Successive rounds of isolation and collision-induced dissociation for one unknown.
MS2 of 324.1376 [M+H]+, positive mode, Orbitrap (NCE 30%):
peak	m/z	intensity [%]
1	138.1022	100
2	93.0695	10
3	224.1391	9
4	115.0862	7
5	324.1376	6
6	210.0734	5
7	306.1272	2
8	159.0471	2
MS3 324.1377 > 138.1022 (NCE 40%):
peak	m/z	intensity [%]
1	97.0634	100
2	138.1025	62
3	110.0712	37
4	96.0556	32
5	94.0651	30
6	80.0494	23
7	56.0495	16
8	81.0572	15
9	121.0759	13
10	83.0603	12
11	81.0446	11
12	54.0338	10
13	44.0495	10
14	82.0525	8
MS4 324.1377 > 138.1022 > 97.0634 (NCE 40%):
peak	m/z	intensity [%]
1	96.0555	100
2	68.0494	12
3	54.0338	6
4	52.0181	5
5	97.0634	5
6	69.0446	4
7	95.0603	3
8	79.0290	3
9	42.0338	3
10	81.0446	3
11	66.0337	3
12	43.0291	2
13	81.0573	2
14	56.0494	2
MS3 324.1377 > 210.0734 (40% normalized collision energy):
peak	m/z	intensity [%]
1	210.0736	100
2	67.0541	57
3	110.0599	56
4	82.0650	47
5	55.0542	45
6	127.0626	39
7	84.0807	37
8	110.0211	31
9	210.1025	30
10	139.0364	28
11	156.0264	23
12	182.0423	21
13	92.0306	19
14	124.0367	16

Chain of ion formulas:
C15H22N3O3S+ -(C8H10O3S)-> C7H12N3+ -(C3H5)-> C4H7N3+
{"formula": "C15H21N3O3S", "smiles": "Cc1c(NC(=O)C2CC23CCS(=O)(=O)CC3)n[nH]c1C1CC1"}
